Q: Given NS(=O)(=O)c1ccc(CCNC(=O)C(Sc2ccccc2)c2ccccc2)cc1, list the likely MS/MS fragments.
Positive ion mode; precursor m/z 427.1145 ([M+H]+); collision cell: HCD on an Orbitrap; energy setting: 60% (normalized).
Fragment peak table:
- Dominant [30-100%]: 91.0541 [C7H7+], 103.0541 [C8H7+], 120.0807 [C8H10N+], 121.0647 [C8H9O+], 167.0163 [C8H7O2S+], 184.0428 [C8H10NO2S+]
- Intermediate [5-30%]: 93.0698 [C7H9+], 104.0619 [C8H8+], 105.0697 [C8H9+], 106.0650 [C7H8N+], 111.0262 [C6H7S+], 118.0650 [C8H8N+], 146.0600 [C9H8NO+], 165.0702, 166.0778, 178.0780, 197.0420 [C13H9S+], 199.0576 [C13H11S+], 208.1123 [C15H14N+], 289.1013 [C15H17N2O2S+]
